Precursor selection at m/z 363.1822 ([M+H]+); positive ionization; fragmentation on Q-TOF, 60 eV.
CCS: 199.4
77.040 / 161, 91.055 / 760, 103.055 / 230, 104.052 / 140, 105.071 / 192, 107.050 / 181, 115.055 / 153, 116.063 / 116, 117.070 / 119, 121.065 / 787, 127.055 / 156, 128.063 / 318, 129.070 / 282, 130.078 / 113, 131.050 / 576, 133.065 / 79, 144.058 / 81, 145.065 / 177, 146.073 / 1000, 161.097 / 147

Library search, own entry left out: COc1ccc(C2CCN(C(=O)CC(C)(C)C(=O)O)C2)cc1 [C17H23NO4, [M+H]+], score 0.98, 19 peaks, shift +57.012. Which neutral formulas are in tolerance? C21H22N4O2 (+1.8 ppm), C15H29F3O4S (+2.9 ppm), C14H27N4O5P (+8.3 ppm); 67 CHNOPSFCl formulas within 10 ppm. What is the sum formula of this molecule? C21H22N4O2. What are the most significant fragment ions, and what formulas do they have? 146.073 C8H8N3+; 121.065 C8H9O+; 91.055 C7H7+. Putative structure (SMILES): COc1ccc(C(NC(=O)Cn2cnc(-c3ccccc3)n2)C2CC2)cc1.
